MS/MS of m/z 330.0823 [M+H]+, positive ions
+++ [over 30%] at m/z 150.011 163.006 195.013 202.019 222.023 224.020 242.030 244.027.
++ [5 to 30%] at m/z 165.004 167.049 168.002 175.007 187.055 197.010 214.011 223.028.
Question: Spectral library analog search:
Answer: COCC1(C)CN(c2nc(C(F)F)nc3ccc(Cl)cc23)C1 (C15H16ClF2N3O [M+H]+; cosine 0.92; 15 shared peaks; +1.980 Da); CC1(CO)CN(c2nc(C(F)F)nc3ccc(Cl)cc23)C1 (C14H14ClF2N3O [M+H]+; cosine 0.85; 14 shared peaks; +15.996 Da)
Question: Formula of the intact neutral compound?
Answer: C14H14ClF2N3O2
Question: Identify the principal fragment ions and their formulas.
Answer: 242.030 C10H7ClF2N3+; 222.023 C10H6ClFN3+
Question: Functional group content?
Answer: alcohol, methoxy, benzene ring, pyrimidine, aryl chloride
Question: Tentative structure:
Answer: COCC1(O)CN(c2nc(C(F)F)nc3ccc(Cl)cc23)C1
Question: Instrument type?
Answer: Bruker timsTOF Pro 2
Question: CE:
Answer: 60 eV
Question: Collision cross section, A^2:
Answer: 172.2
